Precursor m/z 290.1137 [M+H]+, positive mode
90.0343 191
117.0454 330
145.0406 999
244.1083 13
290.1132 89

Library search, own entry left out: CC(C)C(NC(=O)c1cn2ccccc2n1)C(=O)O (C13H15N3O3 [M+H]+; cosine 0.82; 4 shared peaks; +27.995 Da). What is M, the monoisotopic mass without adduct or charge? 289.1063. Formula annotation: C14H15N3O4. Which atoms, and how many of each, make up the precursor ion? C14H16N3O4+. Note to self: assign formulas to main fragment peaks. 145.0406 C8H5N2O+, 117.0454 C7H5N2+. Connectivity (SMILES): COC1(C(=O)O)CCN(C(=O)c2ccc3[nH]ncc3c2)C1. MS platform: Bruker timsTOF Pro 2. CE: 20/40/60 eV combined. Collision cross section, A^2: 167.3.
